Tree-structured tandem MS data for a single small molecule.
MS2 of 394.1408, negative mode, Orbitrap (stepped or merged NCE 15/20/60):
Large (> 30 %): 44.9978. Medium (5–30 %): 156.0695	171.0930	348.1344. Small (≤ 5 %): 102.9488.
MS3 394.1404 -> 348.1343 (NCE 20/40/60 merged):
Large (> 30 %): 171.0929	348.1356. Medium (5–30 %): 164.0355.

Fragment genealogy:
C21H20N3O5- -(CH2O2)-> C20H18N3O3-
Question: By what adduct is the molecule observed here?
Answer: [M+HCOO]-
Question: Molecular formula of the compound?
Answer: C20H19N3O3
Question: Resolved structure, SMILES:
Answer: Cn1nccc1-c1ccc(CCNC(=O)c2ccc3c(c2)OCO3)cc1
